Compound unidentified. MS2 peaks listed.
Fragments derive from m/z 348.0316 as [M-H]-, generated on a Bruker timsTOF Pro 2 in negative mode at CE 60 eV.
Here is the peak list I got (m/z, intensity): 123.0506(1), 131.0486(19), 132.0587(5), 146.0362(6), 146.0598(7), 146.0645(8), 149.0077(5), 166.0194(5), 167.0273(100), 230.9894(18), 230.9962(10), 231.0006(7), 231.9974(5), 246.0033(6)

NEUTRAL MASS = 349.0387
PRECURSOR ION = C13H15ClNO6S-
FRAGMENTS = 230.9894 C9H8ClO3S-; 167.0273 C9H8ClO-; 131.0486 C9H7O-
FORMULA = C13H16ClNO6S
RDBE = 6
GROUPS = carboxylic acid; alcohol; sulfonamide; benzene ring; aryl chloride
SMILES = CC1Cc2cc(S(=O)(=O)NC(C(=O)O)C(C)O)cc(Cl)c2O1
